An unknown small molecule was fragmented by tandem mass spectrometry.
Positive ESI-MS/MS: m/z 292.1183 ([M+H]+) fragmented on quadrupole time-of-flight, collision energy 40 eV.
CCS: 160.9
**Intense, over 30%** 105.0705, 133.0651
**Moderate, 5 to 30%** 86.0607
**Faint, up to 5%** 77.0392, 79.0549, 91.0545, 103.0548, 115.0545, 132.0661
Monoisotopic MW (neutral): 291.1107. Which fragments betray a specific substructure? 77.0392 = phenyl. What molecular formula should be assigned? C15H17NO5. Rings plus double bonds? 8. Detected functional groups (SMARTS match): carboxylic acid, amide, benzene ring, morpholine. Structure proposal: O=C(O)C1COCCN1C(=O)C1CCOc2ccccc21.
